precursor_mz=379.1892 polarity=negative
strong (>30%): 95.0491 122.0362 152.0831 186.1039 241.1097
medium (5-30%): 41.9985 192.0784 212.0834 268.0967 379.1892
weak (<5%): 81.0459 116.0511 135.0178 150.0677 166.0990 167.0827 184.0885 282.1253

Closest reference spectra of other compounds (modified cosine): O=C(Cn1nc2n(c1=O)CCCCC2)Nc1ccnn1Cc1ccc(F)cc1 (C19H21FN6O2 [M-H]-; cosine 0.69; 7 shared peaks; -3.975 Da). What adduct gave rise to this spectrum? [M-H]-. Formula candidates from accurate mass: C13H29F4N4O2P (+0.1 ppm), C14H29ClF4N4O (-0.3 ppm), C20H24N6O2 (+1.1 ppm), C18H37O2PS2 (-2.1 ppm), C15H24F4N6O (+4.5 ppm); 34 CHNOPSFCl formulas within 5 ppm. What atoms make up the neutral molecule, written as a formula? C20H24N6O2. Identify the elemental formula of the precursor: C20H23N6O2-. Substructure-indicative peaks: 41.9985 = cyanate. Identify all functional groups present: amide; benzene ring; pyrazole. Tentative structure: Cc1cc(NC(=O)Cn2nc3n(c2=O)CCCCC3)n(Cc2ccccc2)n1. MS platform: Orbitrap ID-X. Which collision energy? NCE 45.
